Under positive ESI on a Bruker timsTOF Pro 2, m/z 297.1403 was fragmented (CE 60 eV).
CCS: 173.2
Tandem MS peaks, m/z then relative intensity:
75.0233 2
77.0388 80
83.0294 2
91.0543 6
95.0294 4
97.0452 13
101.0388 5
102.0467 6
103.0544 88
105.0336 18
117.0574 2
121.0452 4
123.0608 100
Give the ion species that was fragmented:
[M+H]+
Anyone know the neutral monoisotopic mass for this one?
296.1325
Any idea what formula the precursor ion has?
C18H18FN2O+
What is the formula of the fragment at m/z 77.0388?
C6H5+
What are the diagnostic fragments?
91.0543 = benzyl/tropylium; 77.0388 = phenyl
What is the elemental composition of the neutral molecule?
C18H17FN2O
Identify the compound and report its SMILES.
Cc1cc(CNCc2ncc(-c3ccccc3)o2)ccc1F
